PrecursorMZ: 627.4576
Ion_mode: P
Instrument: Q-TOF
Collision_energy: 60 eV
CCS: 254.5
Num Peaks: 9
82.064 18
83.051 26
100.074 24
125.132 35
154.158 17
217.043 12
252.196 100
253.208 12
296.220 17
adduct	[2M+H]+
formula	C17H31NO4
smiles	CC1CC(C(=O)NCC2(OCCO)CCOC2)CC(C)(C)C1
